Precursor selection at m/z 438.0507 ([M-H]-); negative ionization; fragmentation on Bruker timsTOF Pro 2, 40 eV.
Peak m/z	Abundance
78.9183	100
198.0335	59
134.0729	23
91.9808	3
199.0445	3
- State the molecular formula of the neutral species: C18H22BrN3O3S
- Please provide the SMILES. CNS(=O)(=O)c1ccc(NCC2(c3cccc(Br)c3)CCOCC2)nc1
- Name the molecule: 6-({[4-(3-bromophenyl)oxan-4-yl]methyl}amino)-N-methylpyridine-3-sulfonamide
